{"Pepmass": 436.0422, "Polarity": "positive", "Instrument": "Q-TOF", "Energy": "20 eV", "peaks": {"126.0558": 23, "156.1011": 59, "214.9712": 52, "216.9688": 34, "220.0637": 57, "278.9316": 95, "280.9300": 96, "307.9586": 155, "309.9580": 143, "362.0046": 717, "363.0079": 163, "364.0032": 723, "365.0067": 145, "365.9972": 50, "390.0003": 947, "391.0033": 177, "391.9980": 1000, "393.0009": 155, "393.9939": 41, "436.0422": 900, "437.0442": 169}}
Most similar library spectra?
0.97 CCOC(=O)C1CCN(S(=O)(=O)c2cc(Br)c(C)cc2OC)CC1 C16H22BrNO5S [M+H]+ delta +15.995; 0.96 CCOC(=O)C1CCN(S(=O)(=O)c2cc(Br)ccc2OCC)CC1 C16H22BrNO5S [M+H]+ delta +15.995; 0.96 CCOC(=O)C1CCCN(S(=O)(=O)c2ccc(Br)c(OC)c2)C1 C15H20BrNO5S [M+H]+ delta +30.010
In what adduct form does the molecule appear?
[M+H]+
Determine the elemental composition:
C16H22BrNO6S
Key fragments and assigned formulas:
390.0003 C14H17BrNO5S+; 362.0046 C13H17BrNO4S+; 307.9586 C9H11BrNO4S+
What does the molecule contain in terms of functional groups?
ester, methoxy, sulfonamide, benzene ring, piperidine, aryl bromide
Resolved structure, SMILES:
CCOC(=O)C1CCN(S(=O)(=O)c2cc(OC)c(Br)cc2OC)CC1
